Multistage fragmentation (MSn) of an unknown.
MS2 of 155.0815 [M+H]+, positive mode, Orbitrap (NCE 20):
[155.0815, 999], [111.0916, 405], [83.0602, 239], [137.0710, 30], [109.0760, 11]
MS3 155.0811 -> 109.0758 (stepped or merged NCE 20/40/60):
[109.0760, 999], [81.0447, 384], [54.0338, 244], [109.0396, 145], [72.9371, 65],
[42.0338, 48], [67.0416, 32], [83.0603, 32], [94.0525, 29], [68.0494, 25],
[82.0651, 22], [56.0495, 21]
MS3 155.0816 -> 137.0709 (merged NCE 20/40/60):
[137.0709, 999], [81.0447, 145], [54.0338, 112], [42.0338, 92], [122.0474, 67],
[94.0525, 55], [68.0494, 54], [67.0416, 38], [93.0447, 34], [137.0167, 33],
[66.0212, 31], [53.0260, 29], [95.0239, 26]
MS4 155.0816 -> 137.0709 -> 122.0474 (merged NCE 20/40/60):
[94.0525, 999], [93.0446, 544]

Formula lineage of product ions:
C7H11N2O2+ -(CH2O2)-> C6H9N2+
C7H11N2O2+ -(H2O)-> C7H9N2O+ -(CH3)-> C6H6N2O+
So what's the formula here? C7H10N2O2
Can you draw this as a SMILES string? CCc1c(C(=O)O)cnn1C
